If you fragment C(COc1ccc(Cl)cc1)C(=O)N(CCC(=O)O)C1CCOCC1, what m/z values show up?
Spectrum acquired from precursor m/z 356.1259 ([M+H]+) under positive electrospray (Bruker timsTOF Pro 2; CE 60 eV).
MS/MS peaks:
77.0385 (58, C6H5+), 92.0498 (54, C6H6N+), 110.9998 (100, C6H4Cl+), 113.0151 (31, C6H6Cl+), 141.0107 (73, C7H6ClO+)
Collision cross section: 187.7
